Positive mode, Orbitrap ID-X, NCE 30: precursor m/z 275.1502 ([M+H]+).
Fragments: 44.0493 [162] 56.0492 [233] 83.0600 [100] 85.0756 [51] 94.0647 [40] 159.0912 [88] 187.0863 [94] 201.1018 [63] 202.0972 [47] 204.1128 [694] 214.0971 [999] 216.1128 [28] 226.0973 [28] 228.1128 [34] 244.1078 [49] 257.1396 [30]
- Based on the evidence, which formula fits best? C14H18N4O2
- Identify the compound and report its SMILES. CNCC(=O)Nc1c(C)n(C)n(-c2ccccc2)c1=O
